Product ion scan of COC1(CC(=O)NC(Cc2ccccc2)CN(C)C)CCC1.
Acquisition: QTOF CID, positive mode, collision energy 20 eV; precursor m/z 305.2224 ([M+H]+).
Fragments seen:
	305.223;1.00 C18H29N2O2+
	273.196;0.12 C17H25N2O+
	260.165;0.83 C16H22NO2+
	228.139;0.22 C15H18NO+
	205.135;0.04 C12H17N2O+
	176.108;0.15 C11H14NO+
	162.129;0.06 C11H16N+
	85.065;0.08 C5H9O+
Ion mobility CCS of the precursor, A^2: 175.2
